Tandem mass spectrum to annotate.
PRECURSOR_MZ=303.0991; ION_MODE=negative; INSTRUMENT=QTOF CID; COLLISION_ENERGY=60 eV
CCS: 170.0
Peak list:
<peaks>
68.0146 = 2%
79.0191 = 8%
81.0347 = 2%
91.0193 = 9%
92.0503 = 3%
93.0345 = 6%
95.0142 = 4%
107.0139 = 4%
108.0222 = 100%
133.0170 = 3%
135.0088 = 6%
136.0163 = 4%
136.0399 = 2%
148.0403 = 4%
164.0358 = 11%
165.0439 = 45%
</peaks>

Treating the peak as [M-H]- leaves a neutral of 303.0991 + 1.0073 = 304.1064 Da.
50 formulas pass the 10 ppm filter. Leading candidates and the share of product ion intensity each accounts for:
C15H16N2O5 +1.5 ppm, 100%
C12H17FN2O6 -2.3 ppm, 100%
C10H17ClN6O3 +4.3 ppm, 100%
C9H17N6O4P +4.9 ppm, 100%
C13H13FN6O2 -6.7 ppm, 100%
Parsimony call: C15H16N2O5 (+1.5 ppm, RDBE 9) beats C12H17FN2O6, which covers the fragments equally but needs more heteroatom kinds.
My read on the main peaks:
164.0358 C8H6NO3-, loss of C7H9NO2
136.0163 C7H4O3-, loss of C8H11N2O2
135.0088 C7H3O3-, loss of C8H12N2O2
108.0222 C6H4O2-, loss of C9H11N2O3
93.0345 C6H5O-, loss of C9H10N2O4
91.0193 C6H3O-, loss of C9H12N2O4
79.0191 C5H3O-, loss of C10H12N2O4
Possible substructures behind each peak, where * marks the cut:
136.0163 *c1cc2c(cc1O)OCO2
135.0088 *c1cc2c(cc1O)OCO2
Structure: CCc1nocc1CN(C)C(=O)c1cc2c(cc1O)OCO2 (C15H16N2O5).
